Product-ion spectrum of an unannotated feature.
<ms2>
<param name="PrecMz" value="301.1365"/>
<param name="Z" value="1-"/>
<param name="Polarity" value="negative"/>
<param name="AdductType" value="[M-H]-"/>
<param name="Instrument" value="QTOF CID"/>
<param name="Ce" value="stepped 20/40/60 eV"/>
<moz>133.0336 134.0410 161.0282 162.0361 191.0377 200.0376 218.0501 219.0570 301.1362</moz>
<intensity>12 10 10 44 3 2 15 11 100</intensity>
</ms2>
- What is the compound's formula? C17H19FN2O2
- In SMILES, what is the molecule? CN(C(=O)c1cc2cc(F)ccc2nc1O)C1(C)CCCC1
